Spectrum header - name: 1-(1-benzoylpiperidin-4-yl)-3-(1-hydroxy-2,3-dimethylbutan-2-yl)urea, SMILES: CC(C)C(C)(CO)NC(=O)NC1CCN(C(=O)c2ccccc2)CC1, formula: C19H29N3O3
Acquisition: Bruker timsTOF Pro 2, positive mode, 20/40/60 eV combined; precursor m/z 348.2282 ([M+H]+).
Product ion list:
105.034 [1000] [C7H5O+],
205.134 [625] [C12H17N2O+],
118.123 [347] [C6H16NO+],
188.108 [270] [C12H14NO+],
77.039 [249] [C6H5+],
231.113 [118] [C13H15N2O2+],
248.140 [42] [C13H18N3O2+],
348.229 [30] [C19H30N3O3+],
83.086 [27] [C6H11+]
CCS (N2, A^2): 184.4
